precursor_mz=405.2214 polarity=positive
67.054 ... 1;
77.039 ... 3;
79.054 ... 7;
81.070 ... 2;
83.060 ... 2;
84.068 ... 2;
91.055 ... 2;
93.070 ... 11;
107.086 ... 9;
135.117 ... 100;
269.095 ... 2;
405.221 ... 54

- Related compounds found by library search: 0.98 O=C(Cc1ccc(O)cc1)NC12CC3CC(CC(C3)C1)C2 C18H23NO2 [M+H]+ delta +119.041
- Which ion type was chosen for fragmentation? [M+H]+
- Determine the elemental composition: C22H32N2O3S
- List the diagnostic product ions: 77.039 = phenyl
- Unsaturation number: 8
- Propose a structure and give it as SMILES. COc1ccc(C)cc1S(=O)(=O)N1CCN(C23CC4CC(CC(C4)C2)C3)CC1
- Which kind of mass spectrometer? Bruker timsTOF Pro 2
- CE: stepped 20/40/60 eV
- Collision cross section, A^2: 197.9
